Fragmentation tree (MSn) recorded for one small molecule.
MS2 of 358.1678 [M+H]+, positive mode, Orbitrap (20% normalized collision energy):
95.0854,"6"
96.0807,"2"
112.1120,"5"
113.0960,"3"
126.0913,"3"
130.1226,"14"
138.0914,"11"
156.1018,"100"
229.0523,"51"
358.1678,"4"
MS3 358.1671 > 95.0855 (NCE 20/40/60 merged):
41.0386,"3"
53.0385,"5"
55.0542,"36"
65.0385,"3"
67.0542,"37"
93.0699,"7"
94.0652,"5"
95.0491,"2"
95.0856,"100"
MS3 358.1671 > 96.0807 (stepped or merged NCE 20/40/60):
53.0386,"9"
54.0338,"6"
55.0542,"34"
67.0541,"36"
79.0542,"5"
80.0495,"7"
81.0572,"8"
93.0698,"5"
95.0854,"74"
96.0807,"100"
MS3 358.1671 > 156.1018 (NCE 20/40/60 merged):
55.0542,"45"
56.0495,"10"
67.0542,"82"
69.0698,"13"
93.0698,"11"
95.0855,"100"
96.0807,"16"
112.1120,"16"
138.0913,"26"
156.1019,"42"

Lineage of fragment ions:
C18H21FN5O2+ -(C11H10FN5O2)-> C7H11+
C18H21FN5O2+ -(C12H11FN4O2)-> C6H10N+
C18H21FN5O2+ -(C10H7FN4)-> C8H14NO2+
Formula: C18H20FN5O2
Smiles: N#Cc1c(F)cccc1-n1ccc(NC(=O)N2CCC(CCO)CC2)n1
